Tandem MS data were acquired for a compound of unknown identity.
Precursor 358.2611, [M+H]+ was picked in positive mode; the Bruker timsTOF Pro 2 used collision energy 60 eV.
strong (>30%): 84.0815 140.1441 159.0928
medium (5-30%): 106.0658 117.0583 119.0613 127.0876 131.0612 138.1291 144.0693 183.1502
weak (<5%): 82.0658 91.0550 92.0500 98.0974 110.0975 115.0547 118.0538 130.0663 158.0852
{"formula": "C20H31N5O", "name": "3-[2-(1-methyl-1H-indazol-3-yl)ethyl]-1-[1-(2-methylpropyl)piperidin-4-yl]urea", "smiles": "c12ccccc1n(C)nc2CCNC(=O)NC1CCN(CC(C)C)CC1"}
